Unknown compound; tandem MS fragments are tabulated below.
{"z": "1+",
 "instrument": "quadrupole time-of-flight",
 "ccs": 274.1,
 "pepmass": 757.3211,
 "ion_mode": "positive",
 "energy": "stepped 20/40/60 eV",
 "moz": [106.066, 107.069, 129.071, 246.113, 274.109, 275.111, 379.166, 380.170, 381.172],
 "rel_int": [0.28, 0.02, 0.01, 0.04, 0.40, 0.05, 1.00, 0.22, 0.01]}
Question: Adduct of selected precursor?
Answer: [2M+H]+
Question: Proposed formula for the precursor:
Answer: C44H45N4O8+
Question: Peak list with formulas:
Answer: 379.166 C22H23N2O4+; 274.109 C15H16NO4+; 246.113 C14H16NO3+; 106.066 C7H8N+
Question: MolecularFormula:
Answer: C22H22N2O4
Question: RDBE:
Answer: 13
Question: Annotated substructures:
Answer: carboxylic acid, amide, lactam, benzene ring, pyrrolidine
Question: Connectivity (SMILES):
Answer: O=C(O)C1CN(C(=O)C2CC(=O)N(c3ccccc3)C2)CC1c1ccccc1
